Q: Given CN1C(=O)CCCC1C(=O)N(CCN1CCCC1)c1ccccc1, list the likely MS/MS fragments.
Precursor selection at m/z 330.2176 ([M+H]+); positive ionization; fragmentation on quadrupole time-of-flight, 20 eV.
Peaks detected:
| m/z | norm. int. |
| ---: | ---: |
| 330.218 | 100 |
| 259.145 | 80 |
| 148.076 | 41 |
| 112.076 | 9 |
CCS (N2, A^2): 180.0
